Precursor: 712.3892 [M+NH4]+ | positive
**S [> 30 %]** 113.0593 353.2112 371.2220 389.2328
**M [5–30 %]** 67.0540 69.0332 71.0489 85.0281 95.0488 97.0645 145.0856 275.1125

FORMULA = C36H54O13
FRAGMENTS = 389.2328 C23H33O5+, 371.2220 C23H31O4+, 353.2112 C23H29O3+, 113.0593 C6H9O2+, 69.0332 C4H5O+
CLASS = Steroids and steroid derivatives / Steroid lactones
GROUPS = lactone; aldehyde; alcohol; methoxy; glycoside; steroid-type tetracycle
SMILES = COC1CC(OC2CCC3(C=O)C(CCC4C3CCC3(C)C(C5=CC(=O)OC5)CCC43O)C2)OC(C)C1OC1OC(CO)C(O)C(O)C1O
NAME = Boivinide c
INSTRUMENT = Orbitrap ID-X
COLLISION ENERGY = stepped or merged NCE 15/20/60
